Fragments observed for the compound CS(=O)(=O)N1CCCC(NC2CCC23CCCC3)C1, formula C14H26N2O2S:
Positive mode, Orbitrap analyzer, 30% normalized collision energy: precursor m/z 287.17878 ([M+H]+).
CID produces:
STRONG (over 30%): 67.05417 [C5H7+], 109.10113 [C8H13+], 179.08493 [C6H15N2O2S+] | MEDIUM (5 to 30%): 162.05837 [C6H12NO2S+], 287.17892 [C14H27N2O2S+] | WEAK (up to 5%): 81.06982 [C6H9+]
